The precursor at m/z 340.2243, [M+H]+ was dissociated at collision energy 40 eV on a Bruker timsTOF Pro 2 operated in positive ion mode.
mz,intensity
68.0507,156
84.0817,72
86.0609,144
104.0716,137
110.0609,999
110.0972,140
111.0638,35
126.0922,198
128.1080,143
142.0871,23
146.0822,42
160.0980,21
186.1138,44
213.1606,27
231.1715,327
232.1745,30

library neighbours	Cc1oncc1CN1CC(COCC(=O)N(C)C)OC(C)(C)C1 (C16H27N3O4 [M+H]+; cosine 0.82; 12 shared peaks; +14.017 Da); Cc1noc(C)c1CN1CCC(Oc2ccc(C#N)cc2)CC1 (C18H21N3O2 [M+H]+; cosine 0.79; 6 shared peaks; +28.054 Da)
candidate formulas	C20H28F3N (-1.1 ppm), C17H29N3O4 (+3.6 ppm), C15H26FN7O (-3.7 ppm), C10H26FN9O3 (+8.1 ppm), C22H29NO2 (-8.3 ppm); 24 CHNOPSFCl formulas within 10 ppm
formula	C17H29N3O4
fragments	231.1715 C11H23N2O3+; 128.1080 C7H14NO+; 126.0922 C7H12NO+; 110.0972 C7H12N+; 110.0609 C6H8NO+; 104.0716 C4H10NO2+; 86.0609 C4H8NO+; 68.0507 C4H6N+
smiles	Cc1noc(C)c1CN1CC(COCC(=O)N(C)C)OC(C)(C)C1
